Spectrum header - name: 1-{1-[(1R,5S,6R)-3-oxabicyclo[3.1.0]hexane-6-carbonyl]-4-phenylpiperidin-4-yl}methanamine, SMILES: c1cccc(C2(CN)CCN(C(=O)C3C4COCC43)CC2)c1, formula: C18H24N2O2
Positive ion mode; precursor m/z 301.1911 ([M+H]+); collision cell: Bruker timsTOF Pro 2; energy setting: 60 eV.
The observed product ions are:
mz,intensity
174.1282,47
146.0980,23
145.1014,54
132.0818,51
130.0661,31
129.0704,67
128.0622,51
117.0708,73
116.0627,12
115.0547,41
105.0709,57
103.0550,16
91.0547,100
83.0737,14
83.0499,97
82.0660,15
